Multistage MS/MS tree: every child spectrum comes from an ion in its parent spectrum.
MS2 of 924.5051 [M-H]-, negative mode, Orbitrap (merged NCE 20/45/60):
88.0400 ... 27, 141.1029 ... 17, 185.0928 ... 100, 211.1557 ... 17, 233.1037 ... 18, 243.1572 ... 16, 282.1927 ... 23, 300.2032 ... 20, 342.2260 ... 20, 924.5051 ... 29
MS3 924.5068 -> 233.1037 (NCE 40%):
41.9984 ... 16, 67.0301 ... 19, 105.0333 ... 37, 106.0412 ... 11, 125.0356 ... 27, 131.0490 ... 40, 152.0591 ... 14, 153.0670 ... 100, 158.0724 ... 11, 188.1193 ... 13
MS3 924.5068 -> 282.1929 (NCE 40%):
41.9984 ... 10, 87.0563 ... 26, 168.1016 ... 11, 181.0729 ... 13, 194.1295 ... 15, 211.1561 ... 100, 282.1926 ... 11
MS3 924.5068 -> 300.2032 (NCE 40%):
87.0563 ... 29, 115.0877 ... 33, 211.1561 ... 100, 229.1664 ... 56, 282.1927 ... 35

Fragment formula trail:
C43H66N13O10- -(C30H42N8O8)-> C13H24N5O2-
- What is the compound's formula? C43H67N13O10
- Propose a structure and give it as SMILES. CCC(C)C(NC(=O)C(Cc1ccc(O)cc1)NC(=O)C(NC(=O)C(CCCN=C(N)N)NC(=O)CNC)C(C)C)C(=O)NC(Cc1cnc[nH]1)C(=O)N1CCCC1C(=O)NC(C)C(=O)O
